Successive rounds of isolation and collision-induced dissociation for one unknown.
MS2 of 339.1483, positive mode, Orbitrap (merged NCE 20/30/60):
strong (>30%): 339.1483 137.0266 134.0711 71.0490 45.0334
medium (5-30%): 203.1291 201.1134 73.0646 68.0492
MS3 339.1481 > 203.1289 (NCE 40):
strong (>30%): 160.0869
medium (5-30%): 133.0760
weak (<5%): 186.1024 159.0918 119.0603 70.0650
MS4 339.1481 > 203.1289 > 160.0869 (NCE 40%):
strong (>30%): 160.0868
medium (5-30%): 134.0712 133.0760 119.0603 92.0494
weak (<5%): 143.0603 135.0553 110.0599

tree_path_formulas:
C15H23N4O3S+ -(C4H8O3S)-> C11H15N4+ -(C2H5N)-> C9H10N3+
How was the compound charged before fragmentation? [M+H]+
Molecular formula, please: C15H22N4O3S
Translate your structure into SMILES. COCCCS(=O)(=O)N1CCN(c2nccc(C)c2C#N)CC1
